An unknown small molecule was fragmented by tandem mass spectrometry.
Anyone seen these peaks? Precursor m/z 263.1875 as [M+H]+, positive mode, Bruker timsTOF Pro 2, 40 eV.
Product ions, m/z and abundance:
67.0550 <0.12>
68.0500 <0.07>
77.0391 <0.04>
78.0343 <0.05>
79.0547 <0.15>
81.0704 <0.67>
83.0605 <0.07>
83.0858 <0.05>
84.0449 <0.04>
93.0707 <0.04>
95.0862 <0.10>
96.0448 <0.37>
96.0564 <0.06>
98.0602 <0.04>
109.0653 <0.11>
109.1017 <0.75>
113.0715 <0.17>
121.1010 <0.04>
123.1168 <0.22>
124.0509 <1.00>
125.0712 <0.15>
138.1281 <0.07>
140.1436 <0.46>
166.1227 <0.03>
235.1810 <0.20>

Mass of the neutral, [M+H]+ basis: 263.1875 - 1.0073 = 262.1802 Da
With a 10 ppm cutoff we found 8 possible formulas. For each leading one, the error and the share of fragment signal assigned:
C11H23FN4O2 -1.1 ppm, 54%
C12H27N2O2P -3.0 ppm, 55%
C14H22N4O +3.3 ppm, 95%
C11H26N4OS -9.6 ppm, 54%
Formula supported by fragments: C14H22N4O, +3.3 ppm, RDBE 6.
Fragment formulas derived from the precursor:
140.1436 C9H18N+, loss of C5H5N3O
124.0509 C5H6N3O+, loss of C9H17N
123.1168 C9H15+, loss of C5H8N4O
109.1017 C8H13+, loss of C6H10N4O
109.0653 C7H9O+, loss of C7H14N4
96.0448 C5H6NO+, loss of C9H17N3
81.0704 C6H9+, loss of C8H14N4O
79.0547 C6H7+, loss of C8H16N4O
67.0550 C5H7+, loss of C9H16N4O
Pretty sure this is CC1(C)CN(C(=O)CCc2c[nH]nn2)C2CCCC21 - formula checks out as C14H22N4O.
